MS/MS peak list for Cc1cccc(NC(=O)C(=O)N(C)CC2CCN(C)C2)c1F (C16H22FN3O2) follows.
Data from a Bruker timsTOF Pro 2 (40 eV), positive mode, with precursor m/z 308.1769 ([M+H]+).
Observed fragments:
strong (>30%): 96.0812 [C6H10N+]
medium (5-30%): 84.0813 [C5H10N+] 98.0968 [C6H12N+] 124.0560 [C7H7FN+]
weak (<5%): 70.0656 [C4H8N+] 80.0501 81.0577 [C5H7N+] 129.1390 [C7H17N2+] 152.0509 [C8H7FNO+] 155.1183 [C8H15N2O+] 308.1767 [C16H23FN3O2+]
